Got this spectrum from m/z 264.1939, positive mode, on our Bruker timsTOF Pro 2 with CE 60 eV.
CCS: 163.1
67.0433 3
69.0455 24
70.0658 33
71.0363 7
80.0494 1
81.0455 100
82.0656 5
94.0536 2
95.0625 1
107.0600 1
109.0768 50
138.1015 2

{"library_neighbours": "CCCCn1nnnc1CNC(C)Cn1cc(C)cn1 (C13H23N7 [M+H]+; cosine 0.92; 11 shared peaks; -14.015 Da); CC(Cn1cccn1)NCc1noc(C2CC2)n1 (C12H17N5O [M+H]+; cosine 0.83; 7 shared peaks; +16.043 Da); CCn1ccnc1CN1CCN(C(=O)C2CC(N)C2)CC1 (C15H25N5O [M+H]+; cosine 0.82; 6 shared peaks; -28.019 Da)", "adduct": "[M+H]+", "formula": "C12H21N7", "smiles": "CCCCn1nnnc1CNC(C)Cn1cccn1"}
